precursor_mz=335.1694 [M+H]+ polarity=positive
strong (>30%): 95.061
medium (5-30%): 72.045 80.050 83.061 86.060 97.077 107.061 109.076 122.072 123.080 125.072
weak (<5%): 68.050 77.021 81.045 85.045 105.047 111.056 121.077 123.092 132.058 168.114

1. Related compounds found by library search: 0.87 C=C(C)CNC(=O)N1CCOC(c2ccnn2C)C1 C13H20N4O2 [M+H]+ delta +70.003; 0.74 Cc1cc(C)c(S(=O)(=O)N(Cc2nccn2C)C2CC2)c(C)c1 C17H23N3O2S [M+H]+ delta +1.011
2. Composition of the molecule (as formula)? C14H21F3N4O2
3. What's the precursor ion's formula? C14H22F3N4O2+
4. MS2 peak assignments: 97.077 C5H9N2+; 86.060 C4H8NO+; 83.061 C4H7N2+; 80.050 C5H6N+; 72.045 C3H6NO+
5. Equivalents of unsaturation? 5
6. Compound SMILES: CC(C)C(NC(=O)N1CCOC(c2ccnn2C)C1)C(F)(F)F
7. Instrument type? Bruker timsTOF Pro 2
8. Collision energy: 60 eV
9. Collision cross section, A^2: 177.4
